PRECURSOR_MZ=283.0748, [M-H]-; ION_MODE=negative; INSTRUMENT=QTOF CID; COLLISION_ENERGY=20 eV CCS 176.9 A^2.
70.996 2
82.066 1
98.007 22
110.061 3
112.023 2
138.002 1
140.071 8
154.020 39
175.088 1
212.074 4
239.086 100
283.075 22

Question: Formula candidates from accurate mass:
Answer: C10H18F2N2OS2 (-2.8 ppm), C12H16N2O4S (-3.5 ppm), C15H15F3S (-9.1 ppm); 42 CHNOPSFCl formulas within 10 ppm
Question: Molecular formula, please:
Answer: C12H16N2O4S
Question: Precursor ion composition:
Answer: C12H15N2O4S-
Question: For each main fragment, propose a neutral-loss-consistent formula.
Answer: 239.086 C11H15N2O2S-, 154.020 C6H6N2OS-, 140.071 C7H10NO2-, 98.007 C4H4NS-
Question: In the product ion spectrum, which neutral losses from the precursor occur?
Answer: CO2 (carbon dioxide) to 239.086
Question: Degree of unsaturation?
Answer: 6
Question: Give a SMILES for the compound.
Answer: Cc1ncsc1C(=O)N(CC(=O)O)C1CCOCC1
